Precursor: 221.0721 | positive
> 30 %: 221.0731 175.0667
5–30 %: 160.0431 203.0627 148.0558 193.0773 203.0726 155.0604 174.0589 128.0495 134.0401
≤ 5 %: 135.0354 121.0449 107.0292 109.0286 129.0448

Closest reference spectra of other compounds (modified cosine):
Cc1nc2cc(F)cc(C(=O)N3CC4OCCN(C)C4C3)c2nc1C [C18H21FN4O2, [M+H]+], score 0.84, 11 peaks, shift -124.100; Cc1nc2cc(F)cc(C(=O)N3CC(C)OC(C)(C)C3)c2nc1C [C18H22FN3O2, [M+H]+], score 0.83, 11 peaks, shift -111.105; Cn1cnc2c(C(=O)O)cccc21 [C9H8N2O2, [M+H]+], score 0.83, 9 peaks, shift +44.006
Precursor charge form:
[M+H]+
Exact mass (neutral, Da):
220.0648
What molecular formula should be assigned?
C11H9FN2O2
Major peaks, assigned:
193.0773 C10H10FN2O+, 175.0667 C10H8FN2+, 174.0589 C10H7FN2+, 160.0431 C9H5FN2+, 155.0604 C10H7N2+
Which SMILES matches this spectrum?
Cc1nc2cc(F)cc(C(=O)O)c2nc1C
MS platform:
Orbitrap ID-X
CE:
stepped or merged NCE 20/45/60
